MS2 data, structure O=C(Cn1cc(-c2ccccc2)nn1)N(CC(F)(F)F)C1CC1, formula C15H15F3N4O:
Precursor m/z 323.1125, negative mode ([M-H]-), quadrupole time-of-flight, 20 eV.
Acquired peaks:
90.034=2
90.037=5
144.056=100
172.056=2
182.060=2
207.090=7
207.094=3
215.062=6
235.086=57
283.099=14
283.104=22
303.107=27
CCS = 175.7
